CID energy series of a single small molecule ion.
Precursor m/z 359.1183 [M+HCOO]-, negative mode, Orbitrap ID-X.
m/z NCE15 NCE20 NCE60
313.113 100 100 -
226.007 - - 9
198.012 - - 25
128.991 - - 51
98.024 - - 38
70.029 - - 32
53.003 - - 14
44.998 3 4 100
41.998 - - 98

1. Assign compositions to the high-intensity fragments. 313.113 C15H19ClFN2O2-, 198.012 C9H6ClFNO-, 128.991 C6H3ClF-, 98.024 C4H4NO2-, 70.029 C3H4NO-, 53.003 C3HO-, 41.998 CNO-
2. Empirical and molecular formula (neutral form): C15H20ClFN2O2
3. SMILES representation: O=C(NC(CO)CN1CCCCC1)c1cc(F)cc(Cl)c1
